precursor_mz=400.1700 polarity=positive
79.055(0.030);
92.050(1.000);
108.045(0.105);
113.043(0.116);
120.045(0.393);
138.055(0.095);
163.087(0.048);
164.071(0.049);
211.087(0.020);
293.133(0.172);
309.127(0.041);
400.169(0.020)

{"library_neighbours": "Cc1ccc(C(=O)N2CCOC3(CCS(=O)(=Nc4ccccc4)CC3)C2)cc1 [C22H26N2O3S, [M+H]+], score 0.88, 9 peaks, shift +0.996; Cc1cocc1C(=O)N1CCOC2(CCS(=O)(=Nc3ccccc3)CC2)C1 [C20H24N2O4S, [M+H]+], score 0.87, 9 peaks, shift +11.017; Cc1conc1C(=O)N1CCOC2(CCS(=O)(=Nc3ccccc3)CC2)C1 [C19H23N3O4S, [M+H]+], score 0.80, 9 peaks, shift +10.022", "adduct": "[M+H]+", "formula": "C21H25N3O3S", "rdbe": "11", "smiles": "Cc1ccc(C(=O)N2CCOC3(CCS(=O)(=Nc4ccccc4)CC3)C2)cn1", "name": "4-(6-methylpyridine-3-carbonyl)-9-(phenylimino)-1-oxa-9lambda6-thia-4-azaspiro[5.5]undecan-9-one", "instrument": "Bruker timsTOF Pro 2", "collision_energy": "40 eV", "ccs": "198.9"}
